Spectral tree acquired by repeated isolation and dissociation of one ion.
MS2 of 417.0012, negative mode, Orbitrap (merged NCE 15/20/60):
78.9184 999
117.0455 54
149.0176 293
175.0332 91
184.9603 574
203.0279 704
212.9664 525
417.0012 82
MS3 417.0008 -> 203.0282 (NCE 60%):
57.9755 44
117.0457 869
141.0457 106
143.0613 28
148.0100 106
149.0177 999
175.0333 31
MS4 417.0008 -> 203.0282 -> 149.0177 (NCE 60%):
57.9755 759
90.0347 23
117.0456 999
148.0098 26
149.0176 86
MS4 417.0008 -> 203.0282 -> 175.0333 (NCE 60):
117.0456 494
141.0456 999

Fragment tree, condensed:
C17H14BrN4O2S- -(C7H7BrN2O)-> C10H7N2OS- -(C3H2O)-> C7H5N2S-
C17H14BrN4O2S- -(C7H7BrN2O)-> C10H7N2OS- -(CO)-> C9H7N2S-
{"adduct": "[M-H]-", "formula": "C17H15BrN4O2S", "class": "Organoheterocyclic compounds / Benzimidazoles", "name": "KH7", "smiles": "Oc1ccc(Br)cc1C=NNC(=O)C(C)Sc1nc2ccccc2[nH]1"}
